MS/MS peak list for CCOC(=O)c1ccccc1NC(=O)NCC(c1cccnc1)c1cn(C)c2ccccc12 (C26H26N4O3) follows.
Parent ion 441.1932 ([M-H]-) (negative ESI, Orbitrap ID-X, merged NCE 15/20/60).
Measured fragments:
Tall (> 30 %): 161.035 | Medium (5–30 %): 41.998 / 92.050 / 136.039 / 395.150 | Short (≤ 5 %): 164.070
